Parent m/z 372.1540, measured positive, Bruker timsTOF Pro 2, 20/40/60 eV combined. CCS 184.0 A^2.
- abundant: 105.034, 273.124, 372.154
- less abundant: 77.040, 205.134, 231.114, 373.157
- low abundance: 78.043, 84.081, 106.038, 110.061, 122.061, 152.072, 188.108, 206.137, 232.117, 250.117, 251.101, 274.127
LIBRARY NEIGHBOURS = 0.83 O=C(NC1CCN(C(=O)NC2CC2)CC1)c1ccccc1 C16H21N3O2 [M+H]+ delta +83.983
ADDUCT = [M+H]+
FORMULA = C17H20F3N3O3
DIAGNOSTIC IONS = 84.081 = tetrahydropyridinium (piperidine type)
SMILES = O=C(CC(=O)N1CCC(NC(=O)c2ccccc2)CC1)NCC(F)(F)F
